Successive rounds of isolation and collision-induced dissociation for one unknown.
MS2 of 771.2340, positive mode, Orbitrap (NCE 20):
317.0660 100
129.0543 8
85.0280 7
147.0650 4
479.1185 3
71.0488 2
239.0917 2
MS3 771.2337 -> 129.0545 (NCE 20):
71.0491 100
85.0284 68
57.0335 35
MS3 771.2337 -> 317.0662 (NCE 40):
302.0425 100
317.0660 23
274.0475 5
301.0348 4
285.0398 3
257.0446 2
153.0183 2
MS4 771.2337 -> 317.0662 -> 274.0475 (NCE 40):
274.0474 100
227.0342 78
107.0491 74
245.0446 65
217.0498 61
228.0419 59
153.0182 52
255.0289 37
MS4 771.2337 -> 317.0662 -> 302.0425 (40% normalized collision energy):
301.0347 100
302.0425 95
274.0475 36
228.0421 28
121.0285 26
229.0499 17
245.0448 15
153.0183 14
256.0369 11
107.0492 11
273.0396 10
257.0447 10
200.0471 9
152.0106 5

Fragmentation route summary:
C34H43O20+ -(C28H34O17)-> C6H9O3+
C34H43O20+ -(C18H30O13)-> C16H13O7+ -(C2H3O)-> C14H10O6+
C34H43O20+ -(C18H30O13)-> C16H13O7+ -(CH3)-> C15H10O7+
adduct	[M+H]+
formula	C34H42O20
smiles	COc1c(O)cc2oc(-c3ccc(O)cc3)c(OC3OC(COC4OC(C)C(O)C(O)C4O)C(O)C(O)C3OC3OC(C)C(O)C(O)C3O)c(=O)c2c1O
